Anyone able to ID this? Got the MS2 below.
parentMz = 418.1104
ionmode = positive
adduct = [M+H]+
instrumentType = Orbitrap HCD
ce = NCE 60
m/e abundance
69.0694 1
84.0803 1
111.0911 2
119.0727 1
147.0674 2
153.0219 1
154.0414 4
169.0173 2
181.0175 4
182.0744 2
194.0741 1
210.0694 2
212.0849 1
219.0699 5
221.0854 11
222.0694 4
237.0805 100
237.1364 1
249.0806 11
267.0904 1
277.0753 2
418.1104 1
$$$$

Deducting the [M+H]+ adduct from the precursor gives 418.1104 - 1.0073 = 417.1031 Da.
Filtering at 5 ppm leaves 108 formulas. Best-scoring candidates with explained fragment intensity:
C14H17F2N7O4S +0.1 ppm, 100%
C13H19ClF3N5O5 +1.1 ppm, 100%
C19H20ClN5O2S +1.2 ppm, 100%
C12H19F3N5O6P +1.5 ppm, 100%
Explained-intensity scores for C19H20ClN5O2S and C14H17F2N7O4S are indistinguishable; the molecular formula is C19H20ClN5O2S (+1.2 ppm, RDBE 12).
Interpreting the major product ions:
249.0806 C11H13N4OS+, loss of C8H8ClNO
237.0805 C10H13N4OS+, loss of C9H8ClNO
221.0854 C10H13N4S+, loss of C9H8ClNO2
219.0699 C10H11N4S+, loss of C9H10ClNO2
181.0175 C6H5N4OS+, loss of C13H16ClNO
154.0414 C8H9ClN+, loss of C11H12N4O2S
Which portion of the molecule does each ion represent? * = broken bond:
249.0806 *Cn1cnc2nc(N3CCCCC3)sc2c1=O
237.0805 *n1cnc2nc(N3CCCCC3)sc2c1=O
Structure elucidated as Cc1ccc(Cl)cc1NC(=O)Cn1cnc2nc(N3CCCCC3)sc2c1=O; its formula is C19H20ClN5O2S.
